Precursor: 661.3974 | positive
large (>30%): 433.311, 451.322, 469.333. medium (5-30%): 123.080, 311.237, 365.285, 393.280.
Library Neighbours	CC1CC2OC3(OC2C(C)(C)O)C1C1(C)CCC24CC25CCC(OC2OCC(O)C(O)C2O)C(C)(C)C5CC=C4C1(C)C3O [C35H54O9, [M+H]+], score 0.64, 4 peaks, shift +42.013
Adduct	[M+H]+
Neutral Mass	660.3873
Formula	C37H56O10
Fragments	469.333 C30H45O4+, 451.322 C30H43O3+, 433.311 C30H41O2+, 393.280 C27H37O2+, 365.285 C26H37O+, 311.237 C22H31O+, 123.080 C8H11O+
Np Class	Terpenoids / Triterpenoids / Cycloartane triterpenoids
Smiles	CC(=O)OC1CC23CC24CCC(OC2OCC(O)C(O)C2O)C(C)(C)C4CCC3C2(C)CC3OC4(CC(C)C3C12C)OCC1(C)OC14
Main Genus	Actaea
Instrument	Orbitrap ID-X
Collision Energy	15% (normalized)
